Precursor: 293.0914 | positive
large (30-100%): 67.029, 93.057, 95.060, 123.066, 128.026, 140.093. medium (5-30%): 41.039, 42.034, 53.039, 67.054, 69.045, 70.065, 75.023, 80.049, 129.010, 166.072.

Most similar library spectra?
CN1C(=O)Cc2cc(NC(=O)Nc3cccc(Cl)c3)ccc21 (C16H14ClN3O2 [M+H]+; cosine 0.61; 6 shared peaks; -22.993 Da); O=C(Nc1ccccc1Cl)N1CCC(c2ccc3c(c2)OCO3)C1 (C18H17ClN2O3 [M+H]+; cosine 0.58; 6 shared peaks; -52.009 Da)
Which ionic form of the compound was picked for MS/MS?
[M+H]+
Possible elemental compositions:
C12H13ClN6O (+0.6 ppm), C8H18ClFN2O6 (+1.3 ppm), C10H17F4O3P (-3.5 ppm), C10H12N8OS (-4.6 ppm); 21 CHNOPSFCl formulas within 5 ppm
What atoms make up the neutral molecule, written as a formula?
C12H13ClN6O
What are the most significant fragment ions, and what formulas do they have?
140.093 C5H10N5+, 128.026 C6H7ClN+, 95.060 C5H7N2+
Translate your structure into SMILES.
O=C(Nc1cccc(Cl)c1)NC1(c2nn[nH]n2)CCC1
Which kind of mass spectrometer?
Orbitrap ID-X, MSn scans merged into one pseudo-MS2
CE:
merged NCE 15/20/40/60
